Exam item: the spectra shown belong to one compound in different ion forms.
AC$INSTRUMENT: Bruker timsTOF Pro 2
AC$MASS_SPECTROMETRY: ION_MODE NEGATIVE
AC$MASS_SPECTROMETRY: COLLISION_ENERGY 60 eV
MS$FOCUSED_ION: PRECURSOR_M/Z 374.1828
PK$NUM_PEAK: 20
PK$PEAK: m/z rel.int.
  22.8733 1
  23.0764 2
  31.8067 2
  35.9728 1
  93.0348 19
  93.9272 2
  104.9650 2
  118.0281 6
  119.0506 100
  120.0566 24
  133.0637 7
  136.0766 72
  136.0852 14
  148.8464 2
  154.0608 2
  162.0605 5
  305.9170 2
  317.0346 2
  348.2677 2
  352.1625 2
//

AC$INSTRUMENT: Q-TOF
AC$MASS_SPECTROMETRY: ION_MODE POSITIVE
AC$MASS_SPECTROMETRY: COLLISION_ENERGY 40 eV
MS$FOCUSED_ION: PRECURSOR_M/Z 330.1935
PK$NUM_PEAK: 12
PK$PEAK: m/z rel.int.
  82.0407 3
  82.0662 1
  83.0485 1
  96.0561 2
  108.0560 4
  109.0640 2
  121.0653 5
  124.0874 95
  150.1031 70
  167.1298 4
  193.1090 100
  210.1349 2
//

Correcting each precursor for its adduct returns 329.1846 from 374.1828 as [M+HCOO]-, 329.1862 from 330.1935 as [M+H]+.
Q: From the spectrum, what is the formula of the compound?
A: C17H23N5O2
Q: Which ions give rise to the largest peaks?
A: from the [M+HCOO]- precursor, 136.0766 C8H10NO-; 119.0506 C8H7O-; 118.0281 C7H4NO-; 93.0348 C6H5O-
Q: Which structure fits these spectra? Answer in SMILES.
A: CC(NC(=O)NC(C)c1nnc2n1CCCC2)c1cccc(O)c1
Q: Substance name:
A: 1-[(1S)-1-(3-hydroxyphenyl)ethyl]-3-(1-{5H,6H,7H,8H-[1,2,4]triazolo[4,3-a]pyridin-3-yl}ethyl)urea
